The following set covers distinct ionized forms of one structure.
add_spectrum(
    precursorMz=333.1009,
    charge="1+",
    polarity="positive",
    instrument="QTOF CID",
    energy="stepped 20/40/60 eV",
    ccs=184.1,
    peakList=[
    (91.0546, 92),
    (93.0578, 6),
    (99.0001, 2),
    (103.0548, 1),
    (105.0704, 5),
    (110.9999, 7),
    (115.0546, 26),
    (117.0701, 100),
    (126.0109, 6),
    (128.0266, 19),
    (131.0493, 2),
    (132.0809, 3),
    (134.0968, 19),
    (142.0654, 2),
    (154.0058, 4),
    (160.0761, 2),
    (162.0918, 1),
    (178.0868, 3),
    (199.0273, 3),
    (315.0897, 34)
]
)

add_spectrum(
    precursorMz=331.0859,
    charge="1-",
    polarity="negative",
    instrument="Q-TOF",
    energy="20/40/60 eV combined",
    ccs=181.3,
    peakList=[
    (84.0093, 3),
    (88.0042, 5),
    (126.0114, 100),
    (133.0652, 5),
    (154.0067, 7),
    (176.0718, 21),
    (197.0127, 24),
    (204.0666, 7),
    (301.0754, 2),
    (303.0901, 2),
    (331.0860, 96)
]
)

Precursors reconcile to 332.0936 from 333.1009 as [M+H]+; 332.0932 from 331.0859 as [M-H]-.
Formula: C17H17ClN2O3
Fragments: from the [M-H]- precursor, 204.0666 C11H10NO3-, 197.0127 C8H6ClN2O2-, 176.0718 C10H10NO2-, 154.0067 C7H5ClNO-, 126.0114 C6H5ClN-
Smiles: O=C(Nc1cccc(Cl)c1)C(=O)NC(CO)Cc1ccccc1
Name: N'-(3-chlorophenyl)-N-[(2R)-1-hydroxy-3-phenylpropan-2-yl]ethanediamide
